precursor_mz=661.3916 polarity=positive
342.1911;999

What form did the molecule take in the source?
[2M+Na]+
What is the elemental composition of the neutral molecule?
C16H25N5O2
MS2 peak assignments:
342.1911 C16H25N5NaO2+
Which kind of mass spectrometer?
Bruker timsTOF Pro 2
Collision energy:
60 eV
CCS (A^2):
262.3
